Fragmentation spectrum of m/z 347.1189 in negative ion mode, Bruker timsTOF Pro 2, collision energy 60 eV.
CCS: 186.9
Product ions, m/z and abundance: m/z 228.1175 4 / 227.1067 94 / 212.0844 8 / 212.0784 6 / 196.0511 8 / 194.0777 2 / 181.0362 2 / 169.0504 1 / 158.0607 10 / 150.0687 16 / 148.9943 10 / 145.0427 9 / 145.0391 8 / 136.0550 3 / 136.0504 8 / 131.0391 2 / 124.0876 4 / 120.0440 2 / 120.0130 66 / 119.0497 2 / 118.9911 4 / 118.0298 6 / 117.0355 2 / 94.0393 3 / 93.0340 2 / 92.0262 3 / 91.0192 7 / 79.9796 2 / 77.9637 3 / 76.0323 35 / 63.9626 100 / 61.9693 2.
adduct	[M-H]-
formula	C16H20N4O3S
smiles	Cc1nn(C)c(NC(=O)c2cccc(S(=O)(=O)NC3CC3)c2)c1C
name	3-(cyclopropylsulfamoyl)-N-(1,3,4-trimethyl-1H-pyrazol-5-yl)benzamide
